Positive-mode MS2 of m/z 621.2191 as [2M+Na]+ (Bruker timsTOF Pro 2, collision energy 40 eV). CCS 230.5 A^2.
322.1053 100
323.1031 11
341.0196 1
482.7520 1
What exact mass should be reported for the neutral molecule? 299.1158
Which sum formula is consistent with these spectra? C17H17NO4
Top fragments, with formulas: 322.1053 C17H17NNaO4+
